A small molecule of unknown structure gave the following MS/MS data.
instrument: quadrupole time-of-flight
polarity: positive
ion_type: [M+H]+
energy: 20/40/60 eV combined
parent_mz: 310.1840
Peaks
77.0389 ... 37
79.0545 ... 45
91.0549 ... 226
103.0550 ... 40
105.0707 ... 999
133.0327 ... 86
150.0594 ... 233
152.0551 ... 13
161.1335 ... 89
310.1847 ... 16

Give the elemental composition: C17H27NO2S
Can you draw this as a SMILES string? CC(C)(C)CC(NCC1CCS(=O)(=O)C1)c1ccccc1
